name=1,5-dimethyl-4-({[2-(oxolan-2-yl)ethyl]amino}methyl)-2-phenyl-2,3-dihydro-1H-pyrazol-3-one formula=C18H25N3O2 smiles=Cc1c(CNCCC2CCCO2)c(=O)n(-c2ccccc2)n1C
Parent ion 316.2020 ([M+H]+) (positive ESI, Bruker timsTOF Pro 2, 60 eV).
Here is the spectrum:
77.0393 = 40
93.0340 = 58
117.0578 = 33
118.0657 = 35
143.0741 = 37
144.0808 = 31
185.0723 = 100
201.1031 = 84
